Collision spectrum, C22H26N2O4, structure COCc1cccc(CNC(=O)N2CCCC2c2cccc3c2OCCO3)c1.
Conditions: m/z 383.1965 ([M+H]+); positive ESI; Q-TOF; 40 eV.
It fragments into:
70.0661:170[C4H8N+] 91.0550:57[C7H7+] 105.0707:202[C8H9+] 115.0551:49[C9H7+] 117.0708:51[C9H9+] 120.0818:148[C8H10N+] 146.0612:999[C9H8NO+] 149.0608:131[C9H9O2+] 159.0451:79[C10H7O2+] 163.0401:59 174.0684:60[C11H10O2+] 175.0762:97[C11H11O2+] 187.0765:357[C12H11O2+] 188.0838:282[C12H12O2+] 189.0923:781[C12H13O2+] 201.0920:70[C13H13O2+] 236.0835:46 249.0917:52 291.1382:77 308.1650:51[C20H22NO2+]
CCS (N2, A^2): 188.8
